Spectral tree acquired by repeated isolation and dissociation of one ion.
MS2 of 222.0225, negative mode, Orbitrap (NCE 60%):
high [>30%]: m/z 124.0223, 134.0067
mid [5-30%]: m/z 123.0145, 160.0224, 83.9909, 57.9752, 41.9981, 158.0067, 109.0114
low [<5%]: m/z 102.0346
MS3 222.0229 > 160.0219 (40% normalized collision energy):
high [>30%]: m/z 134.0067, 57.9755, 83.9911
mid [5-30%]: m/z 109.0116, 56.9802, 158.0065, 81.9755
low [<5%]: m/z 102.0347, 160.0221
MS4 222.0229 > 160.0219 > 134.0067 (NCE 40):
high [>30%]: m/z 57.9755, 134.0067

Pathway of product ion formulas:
C10H8NO3S- -(CH2O3)-> C9H6NS- -(C2H2)-> C7H4NS-
Q: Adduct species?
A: [M-H]-
Q: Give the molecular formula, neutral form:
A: C10H9NO3S
Q: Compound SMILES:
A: c12ccccc1SC(CC(=O)O)C(=O)N2
